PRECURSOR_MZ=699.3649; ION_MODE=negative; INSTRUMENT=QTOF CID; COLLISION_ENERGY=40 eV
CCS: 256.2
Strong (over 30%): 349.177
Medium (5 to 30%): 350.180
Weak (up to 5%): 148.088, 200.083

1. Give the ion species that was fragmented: [2M-H]-
2. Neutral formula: C19H22N6O
3. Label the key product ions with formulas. 349.177 C19H21N6O-
4. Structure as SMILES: C(c1ccccc1)n1cc(C(=O)N2CCCCC2c2n[nH]c(C)n2)cn1
